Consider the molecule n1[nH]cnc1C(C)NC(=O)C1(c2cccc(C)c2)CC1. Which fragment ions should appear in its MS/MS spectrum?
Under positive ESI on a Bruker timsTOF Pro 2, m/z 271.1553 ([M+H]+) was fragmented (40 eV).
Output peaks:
# >30%
91.0552 [C7H7+]; 116.0627 [C9H8+]; 131.0862 [C10H11+]
# 5-30%
115.0552 [C9H7+]; 129.0707 [C10H9+]
# <5%
96.0568 [C4H6N3+]
CCS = 166.4
